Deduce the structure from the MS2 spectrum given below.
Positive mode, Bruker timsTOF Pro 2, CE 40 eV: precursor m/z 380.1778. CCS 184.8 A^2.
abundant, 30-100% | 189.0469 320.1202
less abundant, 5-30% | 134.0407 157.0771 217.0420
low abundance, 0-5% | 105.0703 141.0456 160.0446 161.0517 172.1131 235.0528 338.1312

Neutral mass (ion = [M+H]+): 380.1778 - 1.0073 = 379.1705 Da.
formula_candidates=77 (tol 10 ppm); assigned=C22H22FN3O2; error=+2.4 ppm; rdbe=13
Top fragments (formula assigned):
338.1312 C19H17FN3O2+, loss of propene (C3H6)
320.1202 C19H15FN3O+, loss of C3H8O
217.0420 C11H6FN2O2+, loss of C11H17N
189.0469 C10H6FN2O+, loss of C12H17NO
105.0703 C8H9+, loss of C14H14FN3O2
Annotation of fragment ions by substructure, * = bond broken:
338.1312 *N(C(=O)c1nn(-c2ccc(F)cc2)ccc1=O)c1ccc(CC)cc1
217.0420 *C(=O)c1nn(-c2ccc(F)cc2)ccc1=O
189.0469 *c1nn(-c2ccc(F)cc2)ccc1=O
105.0703 *c1ccc(CC)cc1
The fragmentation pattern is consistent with CCc1ccc(N(C(=O)c2nn(-c3ccc(F)cc3)ccc2=O)C(C)C)cc1, formula C22H22FN3O2.
